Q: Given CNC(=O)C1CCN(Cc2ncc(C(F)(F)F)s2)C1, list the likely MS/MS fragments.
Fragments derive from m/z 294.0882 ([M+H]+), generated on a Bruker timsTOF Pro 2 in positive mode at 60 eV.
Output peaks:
<peaks>
82.066=100 C5H8N+
98.061=58 C5H8NO+
141.103=45 C7H13N2O+
84.082=9 C5H10N+
112.077=6 C6H10NO+
110.061=5 C6H8NO+
80.050=4 C5H6N+
70.066=3 C4H8N+
112.968=3
123.092=2
165.994=2 C5H3F3NS+
</peaks>
Collision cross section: 162.3
